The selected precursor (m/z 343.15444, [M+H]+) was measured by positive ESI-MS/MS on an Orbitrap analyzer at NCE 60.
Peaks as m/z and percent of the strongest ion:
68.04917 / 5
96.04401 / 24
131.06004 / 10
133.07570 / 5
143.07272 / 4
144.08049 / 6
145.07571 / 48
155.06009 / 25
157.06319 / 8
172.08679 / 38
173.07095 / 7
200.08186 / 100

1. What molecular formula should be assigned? C21H18N4O
2. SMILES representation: CCc1c(C(=O)Nc2cccc3ccccc23)cnn1-c1ccccn1
